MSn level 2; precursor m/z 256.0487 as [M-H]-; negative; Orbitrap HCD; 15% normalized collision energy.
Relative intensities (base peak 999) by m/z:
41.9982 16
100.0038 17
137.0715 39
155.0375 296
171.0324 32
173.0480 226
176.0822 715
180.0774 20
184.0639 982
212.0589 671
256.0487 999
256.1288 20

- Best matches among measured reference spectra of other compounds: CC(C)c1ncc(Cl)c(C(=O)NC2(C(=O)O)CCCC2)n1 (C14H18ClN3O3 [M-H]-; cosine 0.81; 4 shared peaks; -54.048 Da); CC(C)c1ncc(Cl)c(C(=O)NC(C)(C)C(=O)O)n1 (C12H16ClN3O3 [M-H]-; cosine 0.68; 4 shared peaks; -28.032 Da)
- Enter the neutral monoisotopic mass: 257.0567
- Top-ranked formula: C10H12ClN3O3
- Give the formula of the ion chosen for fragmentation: C10H11ClN3O3-
- Double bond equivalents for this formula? 6
- Output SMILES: CC(C)c1ncc(Cl)c(C(=O)NCC(=O)O)n1
